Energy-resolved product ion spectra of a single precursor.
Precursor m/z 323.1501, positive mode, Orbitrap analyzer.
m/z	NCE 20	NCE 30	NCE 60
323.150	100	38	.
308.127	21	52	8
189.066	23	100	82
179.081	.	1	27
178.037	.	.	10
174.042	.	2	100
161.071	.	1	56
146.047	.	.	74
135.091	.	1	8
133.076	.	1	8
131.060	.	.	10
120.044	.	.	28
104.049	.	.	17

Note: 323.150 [C18H19N4O2+] is the top peak at low CE, replaced by 174.042 [C9H6N2O2+] once the energy is high.
Which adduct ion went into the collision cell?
[M+H]+
Note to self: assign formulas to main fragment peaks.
308.127 C17H16N4O2+, 189.066 C10H9N2O2+, 174.042 C9H6N2O2+, 161.071 C9H9N2O+, 146.047 C8H6N2O+, 131.060 C8H7N2+, 104.049 C7H6N+
Which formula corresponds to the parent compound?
C18H18N4O2
Resolved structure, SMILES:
COc1c2ccc(C(=O)N3CCCc4cnccc43)cc2nn1C
